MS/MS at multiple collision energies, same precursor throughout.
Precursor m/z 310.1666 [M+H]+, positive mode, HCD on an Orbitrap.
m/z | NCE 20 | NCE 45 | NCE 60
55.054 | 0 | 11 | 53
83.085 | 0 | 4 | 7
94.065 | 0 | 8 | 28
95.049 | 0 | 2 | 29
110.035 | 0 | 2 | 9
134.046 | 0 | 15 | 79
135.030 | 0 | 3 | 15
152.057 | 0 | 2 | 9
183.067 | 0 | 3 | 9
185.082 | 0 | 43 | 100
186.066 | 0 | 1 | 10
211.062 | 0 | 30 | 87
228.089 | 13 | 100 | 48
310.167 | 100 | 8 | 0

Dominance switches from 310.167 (C17H20N5O+) to 185.082 (C10H9N4+) across the collision energy range.
fragments	228.089 C11H10N5O+, 211.062 C11H7N4O+, 185.082 C10H9N4+, 135.030 C5H3N4O+, 134.046 C5H4N5+, 95.049 C6H7O+, 55.054 C4H7+
formula	C17H19N5O
smiles	c12nc[nH]c1c(NC1CCCCC1)nc(Oc1ccccc1)n2
